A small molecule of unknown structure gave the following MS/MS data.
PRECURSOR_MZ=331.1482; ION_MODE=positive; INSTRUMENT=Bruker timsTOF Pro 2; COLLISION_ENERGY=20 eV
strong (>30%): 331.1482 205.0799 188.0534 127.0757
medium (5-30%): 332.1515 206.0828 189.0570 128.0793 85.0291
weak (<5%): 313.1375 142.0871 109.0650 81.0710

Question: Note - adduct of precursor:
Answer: [M+H]+
Question: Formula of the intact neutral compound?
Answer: C18H22N2O2S
Question: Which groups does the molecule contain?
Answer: amide; benzene ring; thiazole
Question: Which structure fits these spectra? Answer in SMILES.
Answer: Cc1nc(-c2cccc(CNC(=O)CCC3CCCO3)c2)cs1
